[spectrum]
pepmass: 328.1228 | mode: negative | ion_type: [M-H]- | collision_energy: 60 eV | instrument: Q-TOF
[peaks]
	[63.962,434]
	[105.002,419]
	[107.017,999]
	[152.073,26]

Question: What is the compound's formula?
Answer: C15H23NO5S
Question: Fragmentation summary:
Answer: 107.017 C3H7O2S-, 105.002 C3H5O2S-, 63.962 O2S-
Question: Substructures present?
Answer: carboxylic acid; amide; sulfone; pyrrolidine
Question: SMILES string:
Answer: CC(C)(C(=O)N1CCC2(C(=O)O)CCCC12)S(=O)(=O)C1CC1
